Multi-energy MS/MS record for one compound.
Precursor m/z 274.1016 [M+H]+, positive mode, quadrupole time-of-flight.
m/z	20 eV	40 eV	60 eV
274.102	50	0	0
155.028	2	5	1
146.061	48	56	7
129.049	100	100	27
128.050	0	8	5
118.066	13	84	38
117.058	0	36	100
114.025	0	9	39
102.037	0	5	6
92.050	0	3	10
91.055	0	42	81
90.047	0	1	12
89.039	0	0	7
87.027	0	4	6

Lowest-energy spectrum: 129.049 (C5H9N2S+) on top. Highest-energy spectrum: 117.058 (C8H7N+) on top.
FORMULA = C14H15N3OS
SMILES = CCc1csc(NC(=O)C2CC2c2cccnc2)n1
